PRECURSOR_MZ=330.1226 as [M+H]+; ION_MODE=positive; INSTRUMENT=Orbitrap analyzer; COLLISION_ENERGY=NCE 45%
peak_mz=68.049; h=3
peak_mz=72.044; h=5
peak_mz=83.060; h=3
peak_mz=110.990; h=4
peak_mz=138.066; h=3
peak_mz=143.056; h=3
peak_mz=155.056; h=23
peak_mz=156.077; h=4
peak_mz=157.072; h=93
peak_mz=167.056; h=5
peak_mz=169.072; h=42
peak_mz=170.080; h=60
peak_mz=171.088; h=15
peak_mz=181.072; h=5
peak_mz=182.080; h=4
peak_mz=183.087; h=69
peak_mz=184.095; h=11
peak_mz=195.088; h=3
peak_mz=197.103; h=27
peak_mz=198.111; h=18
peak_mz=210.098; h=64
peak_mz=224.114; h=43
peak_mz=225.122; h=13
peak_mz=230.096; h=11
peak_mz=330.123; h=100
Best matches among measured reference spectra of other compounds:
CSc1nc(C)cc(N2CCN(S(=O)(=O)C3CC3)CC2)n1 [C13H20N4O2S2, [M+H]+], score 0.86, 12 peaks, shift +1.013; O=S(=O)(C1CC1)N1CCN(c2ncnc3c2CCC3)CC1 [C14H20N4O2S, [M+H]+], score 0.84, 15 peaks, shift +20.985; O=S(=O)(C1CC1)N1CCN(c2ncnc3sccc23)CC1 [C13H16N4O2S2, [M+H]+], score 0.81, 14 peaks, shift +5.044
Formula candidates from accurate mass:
C10H21F2N5OS2 (-0.7 ppm), C12H19N5O4S (-1.4 ppm), C17H19ClF3N (-1.5 ppm); 29 CHNOPSFCl formulas within 5 ppm
Write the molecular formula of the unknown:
C12H19N5O4S
Looking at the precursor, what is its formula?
C12H20N5O4S+
Functional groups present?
methoxy, sulfonamide, piperazine
Candidate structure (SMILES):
COc1nc(OC)nc(N2CCN(S(=O)(=O)C3CC3)CC2)n1
